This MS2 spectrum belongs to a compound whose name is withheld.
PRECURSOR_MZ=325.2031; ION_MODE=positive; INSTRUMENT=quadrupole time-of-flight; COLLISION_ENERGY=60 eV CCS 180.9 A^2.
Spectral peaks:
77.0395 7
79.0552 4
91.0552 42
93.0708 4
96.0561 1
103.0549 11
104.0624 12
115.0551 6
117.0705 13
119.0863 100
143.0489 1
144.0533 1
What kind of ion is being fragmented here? [M+H]+. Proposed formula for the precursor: C19H25N4O+. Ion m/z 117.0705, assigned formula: C9H9+. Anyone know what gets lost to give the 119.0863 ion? C10H14N4O. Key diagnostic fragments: 91.0552 = benzyl/tropylium, 77.0395 = phenyl. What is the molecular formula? C19H24N4O. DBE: 10. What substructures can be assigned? amide, tertiary amine, benzene ring, piperidine, pyrimidine. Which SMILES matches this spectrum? Cc1ccc(C)c(CN2CCC(C(=O)Nc3ncccn3)CC2)c1. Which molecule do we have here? 1-[(2,5-dimethylphenyl)methyl]-N-(pyrimidin-2-yl)piperidine-4-carboxamide.
